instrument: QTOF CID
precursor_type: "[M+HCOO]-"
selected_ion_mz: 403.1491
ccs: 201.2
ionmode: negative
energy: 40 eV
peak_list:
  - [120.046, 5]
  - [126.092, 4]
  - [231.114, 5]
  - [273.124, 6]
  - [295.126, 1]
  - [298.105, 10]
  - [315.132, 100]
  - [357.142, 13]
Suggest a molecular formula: C17H21F3N2O3. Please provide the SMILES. CC(=O)N1CCC(C(=O)NCc2ccc(OCC(F)(F)F)cc2)CC1.
